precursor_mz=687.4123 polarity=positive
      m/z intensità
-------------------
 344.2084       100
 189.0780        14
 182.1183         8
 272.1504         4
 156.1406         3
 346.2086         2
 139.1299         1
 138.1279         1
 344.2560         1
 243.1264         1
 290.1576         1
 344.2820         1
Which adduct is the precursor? [2M+H]+. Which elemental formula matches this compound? C18H25N5O2. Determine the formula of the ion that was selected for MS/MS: C36H51N10O4+. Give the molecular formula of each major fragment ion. 344.2084 C18H26N5O2+; 189.0780 C9H9N4O+; 182.1183 C10H16NO2+. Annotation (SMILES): Cc1nn(C)c2ncc(NC(=O)N3CCC(OC4CCC4)CC3)cc12. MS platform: Bruker timsTOF Pro 2. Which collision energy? 40 eV. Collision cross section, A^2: 277.0.
